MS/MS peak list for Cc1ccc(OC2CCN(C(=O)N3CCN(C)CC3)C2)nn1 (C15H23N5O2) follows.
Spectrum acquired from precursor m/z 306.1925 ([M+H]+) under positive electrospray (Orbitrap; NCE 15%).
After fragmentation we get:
strong (>30%): 196.1444 [C10H18N3O+]
medium (5-30%): 306.1926 [C15H24N5O2+] 127.0865 [C6H11N2O+] 101.1072 [C5H13N2+]
